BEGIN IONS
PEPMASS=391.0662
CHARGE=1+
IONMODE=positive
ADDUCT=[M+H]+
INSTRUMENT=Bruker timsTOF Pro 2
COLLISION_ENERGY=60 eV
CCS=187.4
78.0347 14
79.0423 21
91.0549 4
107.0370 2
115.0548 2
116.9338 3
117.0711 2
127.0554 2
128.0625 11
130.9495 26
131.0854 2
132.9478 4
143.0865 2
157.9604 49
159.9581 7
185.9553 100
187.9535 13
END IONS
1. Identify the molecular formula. C18H19BrN2O3
2. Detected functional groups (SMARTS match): carboxylic acid; amide; benzene ring; piperidine; aryl bromide
3. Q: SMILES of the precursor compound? Cn1cc(Br)cc1C(=O)N1CCC(C(=O)O)(c2ccccc2)CC1
